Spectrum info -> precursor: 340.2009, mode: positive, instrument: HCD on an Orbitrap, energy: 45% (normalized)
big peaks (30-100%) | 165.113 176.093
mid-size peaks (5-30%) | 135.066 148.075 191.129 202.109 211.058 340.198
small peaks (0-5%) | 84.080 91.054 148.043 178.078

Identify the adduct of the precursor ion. [M+H]+. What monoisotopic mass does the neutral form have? 339.1947. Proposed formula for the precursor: C20H26N3O2+. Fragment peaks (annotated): 191.129 C12H17NO+, 176.093 C10H12N2O+, 148.075 C9H10NO+, 91.054 C7H7+, 84.080 C5H10N+. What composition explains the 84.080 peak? C5H10N+. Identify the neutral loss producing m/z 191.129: C8H9N2O. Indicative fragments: 91.054 = benzyl/tropylium. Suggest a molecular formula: C20H25N3O2. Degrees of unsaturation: 10. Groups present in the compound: amide, benzene ring, pyrrolidine, pyrimidine. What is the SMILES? Cc1cccc(CCC(=O)N2CCC(Oc3cc(C)nc(C)n3)C2)c1.
